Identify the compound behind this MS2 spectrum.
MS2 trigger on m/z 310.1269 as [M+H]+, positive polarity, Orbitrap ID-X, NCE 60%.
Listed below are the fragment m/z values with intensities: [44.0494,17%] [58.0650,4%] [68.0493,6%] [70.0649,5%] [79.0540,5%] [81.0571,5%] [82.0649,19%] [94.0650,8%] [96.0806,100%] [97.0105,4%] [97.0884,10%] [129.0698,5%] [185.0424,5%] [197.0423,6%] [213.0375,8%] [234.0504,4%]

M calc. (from [M+H]+): 310.1269 - 1.0073 = 309.1196 Da
Formula: C19H19NOS, +2.9 ppm, RDBE 11 (one of 14 candidates at 5 ppm).
Breaking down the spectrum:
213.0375 C13H9OS+, loss of C6H11N
197.0423 C13H9S+, loss of C6H11NO
129.0698 C10H9+, loss of C9H11NOS
97.0884 C6H11N+, loss of C13H9OS
96.0806 C6H10N+, loss of C13H10OS
94.0650 C6H8N+, loss of C13H12OS
82.0649 C5H8N+, loss of C14H12OS
68.0493 C4H6N+, loss of C15H14OS
44.0494 C2H6N+, loss of C17H14OS
The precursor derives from ketotifen (C19H19NOS), SMILES O=C1Cc2ccccc2C(=C2CCN(C)CC2)c2ccsc21.
